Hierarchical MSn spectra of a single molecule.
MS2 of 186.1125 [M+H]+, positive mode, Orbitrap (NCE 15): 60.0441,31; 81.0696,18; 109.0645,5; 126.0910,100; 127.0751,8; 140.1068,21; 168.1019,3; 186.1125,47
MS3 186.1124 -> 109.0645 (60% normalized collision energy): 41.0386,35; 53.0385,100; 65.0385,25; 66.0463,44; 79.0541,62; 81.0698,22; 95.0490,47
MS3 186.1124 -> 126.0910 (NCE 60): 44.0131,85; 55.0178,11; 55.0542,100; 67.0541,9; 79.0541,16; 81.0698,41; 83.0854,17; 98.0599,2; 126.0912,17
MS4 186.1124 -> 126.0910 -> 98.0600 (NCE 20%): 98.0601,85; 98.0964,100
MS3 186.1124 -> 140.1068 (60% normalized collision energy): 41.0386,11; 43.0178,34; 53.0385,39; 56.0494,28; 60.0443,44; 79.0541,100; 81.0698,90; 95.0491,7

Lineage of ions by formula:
C9H16NO3+ -(C2H7NO2)-> C7H9O+
C9H16NO3+ -(C2H4O2)-> C7H12NO+ -(C2H4)-> C5H8NO+
C9H16NO3+ -(CH2O2)-> C8H14NO+
Q: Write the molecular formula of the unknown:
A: C9H15NO3
Q: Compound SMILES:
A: CC(=O)NC1CCC(C(=O)O)CC1
